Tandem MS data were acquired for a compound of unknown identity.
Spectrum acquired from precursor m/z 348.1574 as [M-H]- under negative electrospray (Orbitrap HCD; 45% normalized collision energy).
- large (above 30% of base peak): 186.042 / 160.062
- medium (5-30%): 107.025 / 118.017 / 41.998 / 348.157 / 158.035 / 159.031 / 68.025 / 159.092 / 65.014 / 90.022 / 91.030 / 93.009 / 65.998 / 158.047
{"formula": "C18H19N7O", "smiles": "O=C(Nc1ccc(-n2nccn2)nc1)N1CCC(c2cccnc2)CC1", "name": "4-(pyridin-3-yl)-N-[6-(2H-1,2,3-triazol-2-yl)pyridin-3-yl]piperidine-1-carboxamide"}
